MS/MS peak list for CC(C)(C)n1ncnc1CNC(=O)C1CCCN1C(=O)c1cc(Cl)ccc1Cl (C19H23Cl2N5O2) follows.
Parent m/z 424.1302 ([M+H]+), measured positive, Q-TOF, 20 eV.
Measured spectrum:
major (over 30%): 368.068 [C15H16Cl2N5O2+], 270.009 [C12H10Cl2NO2+]
moderate (5 to 30%): 424.131 [C19H24Cl2N5O2+], 242.014 [C11H10Cl2NO+]
minor (up to 5%): 350.058 [C15H14Cl2N5O+]
CCS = 198.3
